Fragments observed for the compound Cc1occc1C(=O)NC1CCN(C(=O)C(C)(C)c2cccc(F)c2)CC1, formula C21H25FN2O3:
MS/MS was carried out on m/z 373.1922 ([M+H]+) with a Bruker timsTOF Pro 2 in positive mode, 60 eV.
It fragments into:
Strong: [109.0458 [C7H6F+]]
Medium: [137.0770 [C9H10F+],109.0294]
Weak: [97.0459 [C6H6F+],83.0304]
